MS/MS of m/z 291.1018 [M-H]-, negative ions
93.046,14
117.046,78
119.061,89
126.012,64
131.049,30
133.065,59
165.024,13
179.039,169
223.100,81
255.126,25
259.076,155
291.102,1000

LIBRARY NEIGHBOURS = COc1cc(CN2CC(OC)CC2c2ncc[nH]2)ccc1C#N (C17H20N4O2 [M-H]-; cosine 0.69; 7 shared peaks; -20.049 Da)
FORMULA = C14H17ClN4O
FRAGMENTS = 259.076 C13H12ClN4-, 223.100 C13H11N4-, 179.039 C9H8ClN2-, 119.061 C7H7N2-, 117.046 C7H5N2-
NEUTRAL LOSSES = CH4O (methanol) to 259.076
RDBE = 8
SMILES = COC1CC(c2ncc[nH]2)N(Cc2ccncc2Cl)C1
INSTRUMENT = Bruker timsTOF Pro 2
COLLISION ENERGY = 20 eV
CCS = 166.3
